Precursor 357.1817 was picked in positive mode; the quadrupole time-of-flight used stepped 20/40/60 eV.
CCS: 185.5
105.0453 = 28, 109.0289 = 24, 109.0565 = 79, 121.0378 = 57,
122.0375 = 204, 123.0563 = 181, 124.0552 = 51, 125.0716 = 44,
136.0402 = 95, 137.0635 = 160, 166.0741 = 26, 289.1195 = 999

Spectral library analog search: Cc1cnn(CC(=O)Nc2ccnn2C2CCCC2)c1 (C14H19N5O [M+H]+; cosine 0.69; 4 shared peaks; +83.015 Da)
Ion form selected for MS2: [M+H]+
Uncharged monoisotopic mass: 356.1736
Possible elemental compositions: C20H24N2O4 (+2.3 ppm), C14H26F2N2O6 (-4.1 ppm), C20H24F4O (-5.3 ppm), C16H30ClFO5 (-6.1 ppm), C14H33N2O2PS2 (+6.5 ppm); 58 CHNOPSFCl formulas within 10 ppm
Which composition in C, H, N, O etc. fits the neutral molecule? C20H24N2O4
Determine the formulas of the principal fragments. 289.1195 C15H17N2O4+, 136.0402 C7H6NO2+, 125.0716 C6H9N2O+, 123.0563 C6H7N2O+, 122.0375 C7H6O2+
Total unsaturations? 10
Proposed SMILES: COc1ccccc1OCC(=O)NCc1ccnc(OC2CCCC2)c1
